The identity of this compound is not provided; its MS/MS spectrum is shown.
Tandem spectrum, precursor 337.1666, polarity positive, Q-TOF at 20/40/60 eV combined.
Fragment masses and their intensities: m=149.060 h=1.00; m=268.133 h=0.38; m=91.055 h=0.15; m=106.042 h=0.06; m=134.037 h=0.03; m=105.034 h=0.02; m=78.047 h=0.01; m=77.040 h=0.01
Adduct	[M+H]+
Neutral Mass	336.1586
Precursor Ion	C19H21N4O2+
Fragments	268.133 C17H18NO2+; 149.060 C9H9O2+; 91.055 C7H7+
Diagnostic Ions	105.034 = benzoyl; 91.055 = benzyl/tropylium
Formula	C19H20N4O2
Rdbe	12
Groups	amide; methoxy; benzene ring
Smiles	c1(C(=O)NC(Cn2cncn2)c2ccccc2)cc(C)ccc1OC
